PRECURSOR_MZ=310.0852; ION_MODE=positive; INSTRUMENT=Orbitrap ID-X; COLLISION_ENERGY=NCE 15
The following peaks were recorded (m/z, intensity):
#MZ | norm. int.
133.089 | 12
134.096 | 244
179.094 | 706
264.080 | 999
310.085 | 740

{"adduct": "[M+H]+", "candidate_formulas": "C16H12ClN5 (-0.6 ppm), C16H11F4NO (+0.8 ppm), C13H15N3O4S (-1.3 ppm), C14H8FN7O (+1.6 ppm); 29 CHNOPSFCl formulas within 5 ppm", "formula": "C13H15N3O4S", "neutral_losses": "CH2O2 (formic acid (or H2O + CO)) to 264.080", "smiles": "CC(C)(C(=O)O)c1ccc(NS(=O)(=O)c2cnc[nH]2)cc1", "name": "2-[4-(1H-imidazole-4-sulfonamido)phenyl]-2-methylpropanoic acid"}
